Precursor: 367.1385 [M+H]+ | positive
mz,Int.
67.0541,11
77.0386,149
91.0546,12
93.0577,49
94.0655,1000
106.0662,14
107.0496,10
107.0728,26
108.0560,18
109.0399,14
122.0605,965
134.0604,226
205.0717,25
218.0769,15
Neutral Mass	366.1304
Candidate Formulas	C10H17F3N10S (+0.5 ppm), C14H19ClN8O2 (-2.0 ppm), C17H17F3N4O2 (+2.4 ppm), C14H27ClF3O3P (-7.2 ppm); 102 CHNOPSFCl formulas within 10 ppm
Formula	C17H17F3N4O2
Diagnostic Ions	77.0386 = phenyl
Rdbe	10
Name	4-methyl-N-{[3-(1-methyl-1H-pyrazol-4-yl)-1,2-oxazol-5-yl]methyl}-2-(2,2,2-trifluoroethoxy)aniline
Smiles	Cc1ccc(NCc2cc(-c3cnn(C)c3)no2)c(OCC(F)(F)F)c1
Instrument	Bruker timsTOF Pro 2
Collision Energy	60 eV
Ccs	188.5
